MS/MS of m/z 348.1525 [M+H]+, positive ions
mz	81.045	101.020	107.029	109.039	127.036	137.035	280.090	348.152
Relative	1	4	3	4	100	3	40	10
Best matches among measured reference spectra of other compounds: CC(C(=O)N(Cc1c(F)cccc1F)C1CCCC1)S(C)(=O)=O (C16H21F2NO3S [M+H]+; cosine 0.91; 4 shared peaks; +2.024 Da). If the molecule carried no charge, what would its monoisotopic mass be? 347.1445. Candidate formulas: C13H25N5O2S2 (+0.7 ppm), C12H27ClFN3O3S (+1.9 ppm), C18H19F2N3O2 (+2.0 ppm), C13H19F6N3O (+5.7 ppm); 62 CHNOPSFCl formulas within 10 ppm. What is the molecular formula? C18H19F2N3O2. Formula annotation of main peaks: 280.090 C13H12F2N3O2+; 137.035 C6H5N2O2+; 127.036 C7H5F2+; 109.039 C5H5N2O+. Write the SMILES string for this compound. COc1ccc(C(=O)N(Cc2cc(F)ccc2F)C2CCCC2)nn1. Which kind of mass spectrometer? Bruker timsTOF Pro 2. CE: 20/40/60 eV combined. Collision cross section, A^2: 178.7.
